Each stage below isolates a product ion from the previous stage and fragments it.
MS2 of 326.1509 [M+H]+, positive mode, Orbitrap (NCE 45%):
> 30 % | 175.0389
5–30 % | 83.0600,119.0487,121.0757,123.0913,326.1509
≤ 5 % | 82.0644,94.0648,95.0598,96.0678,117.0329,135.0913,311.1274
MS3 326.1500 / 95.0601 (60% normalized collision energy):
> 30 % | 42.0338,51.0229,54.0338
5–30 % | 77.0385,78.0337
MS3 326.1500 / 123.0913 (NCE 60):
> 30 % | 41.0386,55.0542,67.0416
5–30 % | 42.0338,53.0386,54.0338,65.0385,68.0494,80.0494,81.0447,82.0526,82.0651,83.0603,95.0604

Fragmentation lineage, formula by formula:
C18H20N3O3+, minus C13H13NO3 gives C5H7N2+
C18H20N3O3+, minus C11H9NO3 gives C7H11N2+
- Top-ranked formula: C18H19N3O3
- Output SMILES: COc1cccc2cc(C(=O)N3CC(Cn4ccnc4C)C3)oc12
